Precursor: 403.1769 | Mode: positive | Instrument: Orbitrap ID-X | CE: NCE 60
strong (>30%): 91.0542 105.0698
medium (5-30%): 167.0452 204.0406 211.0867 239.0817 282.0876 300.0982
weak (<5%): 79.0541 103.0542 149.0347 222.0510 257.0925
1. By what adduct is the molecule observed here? [M+H]+
2. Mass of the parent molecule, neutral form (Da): 402.1692
3. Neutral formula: C23H22N4O3
4. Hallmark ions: 91.0542 = benzyl/tropylium
5. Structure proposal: CC(NC(=O)c1cn(C)c2c(=O)n(Cc3ccccc3)c(=O)[nH]c12)c1ccccc1
